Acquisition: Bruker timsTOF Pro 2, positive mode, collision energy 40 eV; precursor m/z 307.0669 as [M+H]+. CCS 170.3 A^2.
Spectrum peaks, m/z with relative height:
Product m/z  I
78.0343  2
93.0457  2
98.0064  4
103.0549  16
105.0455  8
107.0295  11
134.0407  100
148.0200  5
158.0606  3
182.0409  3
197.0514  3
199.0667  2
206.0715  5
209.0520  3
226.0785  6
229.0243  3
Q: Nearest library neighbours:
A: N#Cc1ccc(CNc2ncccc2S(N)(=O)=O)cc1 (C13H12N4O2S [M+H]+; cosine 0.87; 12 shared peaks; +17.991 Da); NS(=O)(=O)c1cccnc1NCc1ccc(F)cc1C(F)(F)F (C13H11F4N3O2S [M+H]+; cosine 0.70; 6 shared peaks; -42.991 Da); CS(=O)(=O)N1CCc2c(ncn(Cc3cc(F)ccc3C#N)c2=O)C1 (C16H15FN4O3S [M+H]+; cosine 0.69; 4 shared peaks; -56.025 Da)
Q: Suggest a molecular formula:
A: C13H11FN4O2S
Q: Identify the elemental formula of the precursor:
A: C13H12FN4O2S+
Q: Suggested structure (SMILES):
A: c1c(C#N)ccc(CNc2ncccc2S(N)(=O)=O)c1F
